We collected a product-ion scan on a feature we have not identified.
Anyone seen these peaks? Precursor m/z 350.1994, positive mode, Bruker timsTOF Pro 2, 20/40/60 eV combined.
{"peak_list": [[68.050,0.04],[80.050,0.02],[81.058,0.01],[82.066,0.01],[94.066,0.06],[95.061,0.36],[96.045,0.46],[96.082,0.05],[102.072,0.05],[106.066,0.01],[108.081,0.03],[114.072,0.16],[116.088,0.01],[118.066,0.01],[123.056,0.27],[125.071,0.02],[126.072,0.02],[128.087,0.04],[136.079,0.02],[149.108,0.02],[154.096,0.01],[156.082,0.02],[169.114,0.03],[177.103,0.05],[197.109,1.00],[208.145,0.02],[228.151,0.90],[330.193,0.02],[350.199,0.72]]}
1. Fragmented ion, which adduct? [M+H]+
2. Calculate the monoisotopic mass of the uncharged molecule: 349.1914
3. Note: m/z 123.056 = C6H7N2O+
4. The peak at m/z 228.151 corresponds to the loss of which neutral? C6H6N2O
5. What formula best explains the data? C17H24FN5O2
6. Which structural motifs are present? amide, tertiary amine, pyrrolidine, pyrazole
7. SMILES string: Cc1cc(CN2CC(F)CC2CN(C)C(=O)Cc2cc(C)[nH]n2)on1
